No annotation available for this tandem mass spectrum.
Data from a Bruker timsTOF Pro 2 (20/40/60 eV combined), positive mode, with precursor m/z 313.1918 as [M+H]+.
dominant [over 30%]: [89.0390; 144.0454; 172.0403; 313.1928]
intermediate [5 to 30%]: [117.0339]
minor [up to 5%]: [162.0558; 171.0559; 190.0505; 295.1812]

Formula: C19H24N2O2
Name: N-(3-cyclohexylpropyl)-1-oxo-1,2-dihydroisoquinoline-3-carboxamide
Smiles: O=C(NCCCC1CCCCC1)c1cc2ccccc2c(=O)[nH]1
